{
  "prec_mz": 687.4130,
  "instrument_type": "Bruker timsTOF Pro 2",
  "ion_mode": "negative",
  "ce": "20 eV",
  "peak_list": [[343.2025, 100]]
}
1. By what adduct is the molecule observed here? [2M-H]-
2. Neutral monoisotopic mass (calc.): 344.2100
3. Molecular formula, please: C20H28N2O3
